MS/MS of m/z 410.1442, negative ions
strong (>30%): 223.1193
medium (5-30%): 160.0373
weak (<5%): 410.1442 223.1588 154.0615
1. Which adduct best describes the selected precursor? [M-H]-
2. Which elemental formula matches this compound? C18H20F3N5O3
3. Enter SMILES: COc1cc(N2CCN(C(=O)Nc3cccc(C(F)(F)F)c3)CC2)nc(OC)n1
4. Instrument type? Orbitrap ID-X
5. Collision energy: NCE 30
